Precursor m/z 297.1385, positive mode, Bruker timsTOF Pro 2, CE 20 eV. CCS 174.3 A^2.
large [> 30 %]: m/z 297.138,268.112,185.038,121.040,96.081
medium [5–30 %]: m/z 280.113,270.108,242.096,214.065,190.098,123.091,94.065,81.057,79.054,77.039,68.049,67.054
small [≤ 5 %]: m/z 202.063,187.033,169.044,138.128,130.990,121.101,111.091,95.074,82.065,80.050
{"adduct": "[M+H]+", "formula": "C13H20N4O2S", "smiles": "C1(NS(=O)(=O)c2cnn(C3CCC3)c2)CC2(C1)CC2N", "name": "N-{1-aminospiro[2.3]hexan-5-yl}-1-cyclobutyl-1H-pyrazole-4-sulfonamide"}
